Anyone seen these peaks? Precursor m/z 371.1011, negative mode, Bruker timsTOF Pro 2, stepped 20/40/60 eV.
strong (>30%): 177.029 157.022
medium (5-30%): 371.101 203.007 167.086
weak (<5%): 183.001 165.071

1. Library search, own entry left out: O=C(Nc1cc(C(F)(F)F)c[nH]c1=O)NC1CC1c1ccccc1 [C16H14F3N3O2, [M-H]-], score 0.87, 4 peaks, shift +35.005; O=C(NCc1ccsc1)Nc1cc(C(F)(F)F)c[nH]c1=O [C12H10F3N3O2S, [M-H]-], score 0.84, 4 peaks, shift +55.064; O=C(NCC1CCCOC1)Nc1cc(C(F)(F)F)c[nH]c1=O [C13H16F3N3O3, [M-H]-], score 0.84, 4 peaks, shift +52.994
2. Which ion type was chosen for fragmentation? [M-H]-
3. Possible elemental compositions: C20H15F3N2O2 (-0.5 ppm), C15H21FN4O2S2 (-1.7 ppm), C22H16N2O4 (-7.1 ppm); 125 CHNOPSFCl formulas within 10 ppm
4. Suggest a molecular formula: C20H15F3N2O2
5. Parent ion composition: C20H14F3N2O2-
6. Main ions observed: 203.007 C7H2F3N2O2-, 177.029 C6H4F3N2O-, 167.086 C13H11-, 157.022 C6H3F2N2O-
7. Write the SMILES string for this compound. O=C(Nc1cc(C(F)(F)F)c[nH]c1=O)C(c1ccccc1)c1ccccc1
